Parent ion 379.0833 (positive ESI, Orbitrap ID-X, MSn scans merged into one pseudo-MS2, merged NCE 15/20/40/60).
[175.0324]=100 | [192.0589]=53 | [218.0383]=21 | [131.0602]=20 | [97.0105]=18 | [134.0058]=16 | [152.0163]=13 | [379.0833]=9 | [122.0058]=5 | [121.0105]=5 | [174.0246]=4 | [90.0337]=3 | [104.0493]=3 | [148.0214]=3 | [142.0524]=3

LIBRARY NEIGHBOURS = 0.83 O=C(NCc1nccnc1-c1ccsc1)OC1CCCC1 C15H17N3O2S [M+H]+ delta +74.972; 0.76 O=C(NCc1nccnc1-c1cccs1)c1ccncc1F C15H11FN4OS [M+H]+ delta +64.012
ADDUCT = [M+H]+
NEUTRAL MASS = 378.0762
CANDIDATE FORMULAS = C17H13F3N4OS (-0.5 ppm), C10H13F2N8O4P (-1.4 ppm), C20H15N2O4P (-2.4 ppm), C12H17ClFN6O3P (-3.2 ppm), C12H8F6N8 (-4.2 ppm); 83 CHNOPSFCl formulas within 5 ppm
FORMULA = C17H13F3N4OS
FRAGMENTS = 218.0383 C10H8N3OS+, 192.0589 C9H10N3S+, 175.0324 C9H7N2S+
SMILES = O=C(NCc1nccnc1-c1ccsc1)Nc1ccc(C(F)(F)F)cc1
